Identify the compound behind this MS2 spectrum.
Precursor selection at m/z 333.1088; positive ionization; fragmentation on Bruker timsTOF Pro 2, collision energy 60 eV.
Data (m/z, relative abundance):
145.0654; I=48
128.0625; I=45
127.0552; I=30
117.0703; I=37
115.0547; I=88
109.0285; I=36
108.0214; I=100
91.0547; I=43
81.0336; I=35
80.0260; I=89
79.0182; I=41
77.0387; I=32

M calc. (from [M+H]+): 333.1088 - 1.0073 = 332.1015 Da
Accurate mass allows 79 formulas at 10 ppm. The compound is C16H16N2O6 (+2.1 ppm, 10 rings plus double bonds).
Fragment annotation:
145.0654 C10H9O+, loss of C6H8N2O5
128.0625 C10H8+, loss of C6H9N2O6
108.0214 C6H4O2+, loss of C10H13N2O4
91.0547 C7H7+, loss of C9H10N2O6
80.0260 C5H4O+, loss of C11H13N2O5
Interpreted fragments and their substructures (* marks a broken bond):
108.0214 *Cc1ccc(C(*)=O)o1
80.0260 *Cc1ccc(*)o1
Final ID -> NC(=O)CC(NC(=O)c1ccc(COc2ccccc2)o1)C(=O)O | C16H16N2O6
